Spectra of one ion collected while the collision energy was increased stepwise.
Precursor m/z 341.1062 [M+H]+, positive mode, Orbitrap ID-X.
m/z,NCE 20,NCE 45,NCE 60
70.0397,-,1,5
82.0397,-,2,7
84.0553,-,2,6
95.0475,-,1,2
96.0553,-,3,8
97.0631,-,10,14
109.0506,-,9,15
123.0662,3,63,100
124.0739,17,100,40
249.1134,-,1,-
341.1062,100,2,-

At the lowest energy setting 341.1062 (C17H17N4O2S+) is the base peak; at the highest, 123.0662 (C5H7N4+) is.
FRAGMENTS: 124.0739 C5H8N4+; 123.0662 C5H7N4+; 109.0506 C4H5N4+; 97.0631 C4H7N3+
FORMULA: C17H16N4O2S
SMILES: c1cccc(-c2cccc(S(=O)(=O)N3CCCn4ncnc43)c2)c1
